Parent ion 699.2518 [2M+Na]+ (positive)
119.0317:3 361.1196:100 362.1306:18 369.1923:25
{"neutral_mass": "338.1300", "formula": "C16H22N2O4S", "instrument": "Bruker timsTOF Pro 2", "collision_energy": "40 eV", "ccs": "248.2"}
